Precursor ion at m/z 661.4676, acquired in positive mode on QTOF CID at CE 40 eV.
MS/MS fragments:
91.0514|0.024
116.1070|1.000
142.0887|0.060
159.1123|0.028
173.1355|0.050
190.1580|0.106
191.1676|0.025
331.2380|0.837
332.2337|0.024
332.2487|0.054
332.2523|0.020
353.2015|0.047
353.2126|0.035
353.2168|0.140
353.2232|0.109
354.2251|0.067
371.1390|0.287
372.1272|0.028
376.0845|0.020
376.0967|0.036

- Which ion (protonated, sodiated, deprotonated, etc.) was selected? [2M+H]+
- Deduce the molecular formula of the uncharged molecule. C20H30N2O2
- Putative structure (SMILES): CC(NC(=O)NCCC1CCOC1)C1(c2ccccc2)CCCC1
- Name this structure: 3-[2-(oxolan-3-yl)ethyl]-1-[1-(1-phenylcyclopentyl)ethyl]urea
